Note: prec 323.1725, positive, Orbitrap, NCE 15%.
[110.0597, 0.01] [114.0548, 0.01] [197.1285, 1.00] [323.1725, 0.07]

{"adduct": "[M+H]+", "candidate_formulas": "C12H23FN4O5 (-0.1 ppm), C18H21F3N2 (-1.4 ppm), C15H28ClFN2S (+2.0 ppm), C15H22N4O4 (+3.5 ppm); 13 CHNOPSFCl formulas within 5 ppm", "formula": "C15H22N4O4", "rdbe": "7", "smiles": "COc1cncc(OC2CCCN(C(=O)N3CCOCC3)C2)n1"}
